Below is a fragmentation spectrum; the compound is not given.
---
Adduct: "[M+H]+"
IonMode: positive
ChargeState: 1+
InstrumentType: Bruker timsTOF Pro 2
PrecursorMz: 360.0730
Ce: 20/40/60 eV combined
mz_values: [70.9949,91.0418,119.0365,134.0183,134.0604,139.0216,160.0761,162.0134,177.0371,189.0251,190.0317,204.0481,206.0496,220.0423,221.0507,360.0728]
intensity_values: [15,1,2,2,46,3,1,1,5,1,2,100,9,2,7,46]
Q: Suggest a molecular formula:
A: C18H17NO3S2
Q: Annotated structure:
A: COc1ccc(-c2nc(CS(=O)(=O)c3ccc(C)cc3)cs2)cc1
